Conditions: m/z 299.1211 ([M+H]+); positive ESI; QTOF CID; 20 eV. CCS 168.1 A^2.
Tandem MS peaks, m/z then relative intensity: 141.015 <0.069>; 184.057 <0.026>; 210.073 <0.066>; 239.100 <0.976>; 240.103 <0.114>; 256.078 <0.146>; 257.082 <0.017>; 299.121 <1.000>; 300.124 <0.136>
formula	C14H16F2N2O3
smiles	O=C(O)CCN1CCN(C(=O)c2c(F)cccc2F)CC1
